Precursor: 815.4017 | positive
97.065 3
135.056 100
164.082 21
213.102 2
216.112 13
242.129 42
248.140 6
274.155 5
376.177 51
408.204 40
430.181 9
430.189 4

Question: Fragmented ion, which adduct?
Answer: [2M+H]+
Question: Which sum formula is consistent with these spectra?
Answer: C22H25N5O3
Question: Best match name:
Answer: 4-(3-benzyl-1,2,4-oxadiazol-5-yl)-1-{1H,4H,5H,6H-cyclopenta[c]pyrazole-3-carbonyl}-4-methoxypiperidine
Question: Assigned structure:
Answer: COC1(c2nc(Cc3ccccc3)no2)CCN(C(=O)c2n[nH]c3c2CCC3)CC1
Question: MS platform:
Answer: Bruker timsTOF Pro 2
Question: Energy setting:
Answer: 60 eV
Question: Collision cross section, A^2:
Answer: 283.5
